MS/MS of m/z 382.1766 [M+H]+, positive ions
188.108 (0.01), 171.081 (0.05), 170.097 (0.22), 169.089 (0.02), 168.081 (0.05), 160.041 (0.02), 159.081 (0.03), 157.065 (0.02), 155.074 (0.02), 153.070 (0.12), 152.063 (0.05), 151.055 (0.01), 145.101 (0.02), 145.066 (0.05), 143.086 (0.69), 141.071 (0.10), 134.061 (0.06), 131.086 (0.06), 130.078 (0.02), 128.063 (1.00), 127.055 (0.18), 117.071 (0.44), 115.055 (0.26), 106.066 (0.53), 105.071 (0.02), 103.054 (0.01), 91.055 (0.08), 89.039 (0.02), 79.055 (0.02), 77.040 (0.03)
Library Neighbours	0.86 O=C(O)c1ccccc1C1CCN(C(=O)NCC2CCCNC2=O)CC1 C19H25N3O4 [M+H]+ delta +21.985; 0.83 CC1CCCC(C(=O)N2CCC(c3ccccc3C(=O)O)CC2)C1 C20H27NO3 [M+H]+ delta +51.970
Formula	C21H23N3O4
Fragments	143.086 C11H11+, 128.063 C10H8+, 106.066 C7H8N+
Groups	carboxylic acid; amide; urea; benzene ring; piperidine
Smiles	NC(=O)c1ccc(CNC(=O)N2CCC(c3ccccc3C(=O)O)CC2)cc1
Instrument	Bruker timsTOF Pro 2
Collision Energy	60 eV
Ccs	186.9
